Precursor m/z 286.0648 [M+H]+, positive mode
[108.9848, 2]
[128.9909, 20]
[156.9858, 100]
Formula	C13H13ClFNO3
Smiles	CC1(C(=O)O)CCN(C(=O)c2cc(Cl)ccc2F)C1
Instrument	Bruker timsTOF Pro 2
Collision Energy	40 eV
Ccs	160.0
